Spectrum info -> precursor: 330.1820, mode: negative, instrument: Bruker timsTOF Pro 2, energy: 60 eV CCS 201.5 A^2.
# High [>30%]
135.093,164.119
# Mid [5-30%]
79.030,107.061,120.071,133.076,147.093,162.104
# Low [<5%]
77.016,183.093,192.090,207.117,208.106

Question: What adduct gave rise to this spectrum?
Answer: [M-H]-
Question: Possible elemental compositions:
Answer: C18H25N3O3 (-1.0 ppm), C11H25N9OS (-3.0 ppm), C15H26FN3O4 (-4.4 ppm); 24 CHNOPSFCl formulas within 10 ppm
Question: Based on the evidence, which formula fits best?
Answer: C18H25N3O3
Question: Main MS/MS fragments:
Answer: 164.119 C9H14N3-, 162.104 C9H12N3-, 135.093 C8H11N2-
Question: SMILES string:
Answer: CCOC(=O)c1[nH]c(C2CCN(C(=O)C3CC=CC3)CC2)nc1C
